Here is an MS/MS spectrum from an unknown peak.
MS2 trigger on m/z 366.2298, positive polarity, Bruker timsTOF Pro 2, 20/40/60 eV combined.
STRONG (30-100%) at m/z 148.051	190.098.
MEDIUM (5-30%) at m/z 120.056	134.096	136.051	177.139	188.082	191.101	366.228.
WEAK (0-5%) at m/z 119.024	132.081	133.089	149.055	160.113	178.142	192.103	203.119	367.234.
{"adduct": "[M+H]+", "formula": "C21H27N5O", "smiles": "CN1CCN(C(=O)Nc2cccnc2N2CCCC2)C(c2ccccc2)C1"}
